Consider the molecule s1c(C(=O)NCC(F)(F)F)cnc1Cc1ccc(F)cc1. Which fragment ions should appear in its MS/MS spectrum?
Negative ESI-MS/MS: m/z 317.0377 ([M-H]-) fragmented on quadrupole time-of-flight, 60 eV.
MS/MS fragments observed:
76.001 <1.000>
103.995 <0.685>
134.041 <0.335>
151.004 <0.033>
CCS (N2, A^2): 170.6
